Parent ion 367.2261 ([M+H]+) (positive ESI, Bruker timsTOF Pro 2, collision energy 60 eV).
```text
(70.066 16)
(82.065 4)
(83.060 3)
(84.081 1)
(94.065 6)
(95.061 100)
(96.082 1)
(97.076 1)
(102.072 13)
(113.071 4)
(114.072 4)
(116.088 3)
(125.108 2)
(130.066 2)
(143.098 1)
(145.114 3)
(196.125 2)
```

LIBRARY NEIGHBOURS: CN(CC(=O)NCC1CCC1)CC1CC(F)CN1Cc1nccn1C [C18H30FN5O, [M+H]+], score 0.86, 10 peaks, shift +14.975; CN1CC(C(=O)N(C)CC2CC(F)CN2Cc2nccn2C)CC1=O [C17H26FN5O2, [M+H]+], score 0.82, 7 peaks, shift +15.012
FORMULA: C17H27FN6O2
FRAGMENTS: 145.114 C7H14FN2+, 114.072 C6H9FN+, 113.071 C5H9N2O+, 102.072 C5H9FN+, 95.061 C5H7N2+, 94.065 C6H8N+, 82.065 C5H8N+, 70.066 C4H8N+
DIAGNOSTIC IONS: 70.066 = pyrrolinium (proline/pyrrolidine immonium)
GROUPS: amide, tertiary amine, urea, pyrrolidine, imidazole
SMILES: CN(CC1CC(F)CN1Cc1nccn1C)C(=O)C1CCCN1C(N)=O
